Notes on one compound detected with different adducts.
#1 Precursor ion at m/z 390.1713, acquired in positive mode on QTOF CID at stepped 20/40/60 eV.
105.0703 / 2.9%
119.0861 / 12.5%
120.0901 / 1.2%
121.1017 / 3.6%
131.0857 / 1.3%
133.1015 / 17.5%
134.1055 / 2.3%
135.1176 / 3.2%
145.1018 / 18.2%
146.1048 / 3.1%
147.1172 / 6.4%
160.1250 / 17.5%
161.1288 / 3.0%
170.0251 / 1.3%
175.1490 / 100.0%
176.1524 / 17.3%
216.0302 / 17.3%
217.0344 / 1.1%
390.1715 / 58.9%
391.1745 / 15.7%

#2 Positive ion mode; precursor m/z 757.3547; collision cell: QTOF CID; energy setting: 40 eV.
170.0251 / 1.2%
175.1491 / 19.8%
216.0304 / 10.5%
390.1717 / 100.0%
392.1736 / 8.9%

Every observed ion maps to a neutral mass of 367.1821 from 390.1713 as [M+Na]+, 367.1827 from 757.3547 as [2M+Na]+.
{"formula": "C19H29NO4S", "fragments": "from the [M+Na]+ precursor, 216.0302 C6H11NNaO4S+; 175.1490 C13H19+; 160.1250 C12H16+; 145.1018 C11H13+; 133.1015 C10H13+", "smiles": "Cc1cc(C(C)(C)C)cc(C)c1COC(=O)CN1CCS(=O)(=O)CC1"}
